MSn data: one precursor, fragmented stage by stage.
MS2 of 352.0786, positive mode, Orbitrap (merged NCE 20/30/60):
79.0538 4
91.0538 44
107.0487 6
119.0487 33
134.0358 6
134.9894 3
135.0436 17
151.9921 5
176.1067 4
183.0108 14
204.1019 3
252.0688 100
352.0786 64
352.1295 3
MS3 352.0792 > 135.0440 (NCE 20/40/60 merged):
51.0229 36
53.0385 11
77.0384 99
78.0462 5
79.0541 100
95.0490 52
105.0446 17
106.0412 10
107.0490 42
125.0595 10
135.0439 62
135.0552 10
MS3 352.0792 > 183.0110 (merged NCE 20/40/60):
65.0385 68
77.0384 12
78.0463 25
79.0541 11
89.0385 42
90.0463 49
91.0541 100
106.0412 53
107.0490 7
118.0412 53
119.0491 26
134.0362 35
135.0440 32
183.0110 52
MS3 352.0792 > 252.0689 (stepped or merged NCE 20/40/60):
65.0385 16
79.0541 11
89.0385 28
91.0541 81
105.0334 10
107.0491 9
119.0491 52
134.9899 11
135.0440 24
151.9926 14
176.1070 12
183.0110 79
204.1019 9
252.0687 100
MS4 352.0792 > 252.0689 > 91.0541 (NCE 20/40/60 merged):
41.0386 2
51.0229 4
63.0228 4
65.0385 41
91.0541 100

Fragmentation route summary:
C15H18N3O3S2+ -(C7H11N3S)-> C8H7O3S+
C15H18N3O3S2+ -(C3H4N2S)-> C12H14NO3S+ -(C5H7NO3S)-> C7H7+
Adduct:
[M+H]+
What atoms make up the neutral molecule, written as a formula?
C15H17N3O3S2
Structure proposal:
Cc1ccc(C(=O)Nc2nccs2)cc1S(=O)(=O)N1CCCC1
